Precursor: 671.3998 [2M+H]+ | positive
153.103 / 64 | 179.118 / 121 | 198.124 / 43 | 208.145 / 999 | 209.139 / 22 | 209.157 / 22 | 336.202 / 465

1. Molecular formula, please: C16H25N5O3
2. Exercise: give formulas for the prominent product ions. 336.202 C16H26N5O3+; 208.145 C11H18N3O+; 179.118 C10H15N2O+
3. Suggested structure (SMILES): O=C(CN1CCCC(c2nnc(CC)o2)C1C)N1CCNC(=O)C1
4. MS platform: Bruker timsTOF Pro 2
5. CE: 60 eV
6. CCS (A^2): 248.6
